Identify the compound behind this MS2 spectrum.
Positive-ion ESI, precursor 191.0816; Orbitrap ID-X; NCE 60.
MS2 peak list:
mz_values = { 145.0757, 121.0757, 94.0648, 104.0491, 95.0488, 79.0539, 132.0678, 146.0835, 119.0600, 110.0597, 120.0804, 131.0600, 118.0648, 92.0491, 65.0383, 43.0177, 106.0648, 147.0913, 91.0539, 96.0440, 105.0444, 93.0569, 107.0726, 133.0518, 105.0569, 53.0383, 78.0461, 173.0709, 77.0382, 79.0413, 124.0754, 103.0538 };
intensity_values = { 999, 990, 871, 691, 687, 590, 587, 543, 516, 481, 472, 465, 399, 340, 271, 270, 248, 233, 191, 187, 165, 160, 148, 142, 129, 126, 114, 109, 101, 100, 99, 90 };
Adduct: [M+H]+
Neutral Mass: 190.0742
Neutral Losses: CH2O2 (formic acid (or H2O + CO)) to 145.0757
Formula: C10H10N2O2
Smiles: Cc1nn2c(C)cccc2c1C(=O)O
